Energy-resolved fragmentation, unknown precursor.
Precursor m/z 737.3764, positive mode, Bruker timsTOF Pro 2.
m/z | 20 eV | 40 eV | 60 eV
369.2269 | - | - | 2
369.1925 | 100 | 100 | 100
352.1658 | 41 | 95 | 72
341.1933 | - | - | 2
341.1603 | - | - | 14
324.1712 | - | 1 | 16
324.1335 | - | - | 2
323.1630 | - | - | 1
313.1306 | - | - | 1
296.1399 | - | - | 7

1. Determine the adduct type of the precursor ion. [2M+H]+
2. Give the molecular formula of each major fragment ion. 369.1925 C20H25N4O3+, 352.1658 C20H22N3O3+, 341.1603 C18H21N4O3+, 324.1712 C19H22N3O2+
3. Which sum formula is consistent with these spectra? C20H24N4O3
4. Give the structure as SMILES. NC(=O)c1ccc(NC(=O)c2coc(C3CCC3)n2)cc1N1CCCCC1
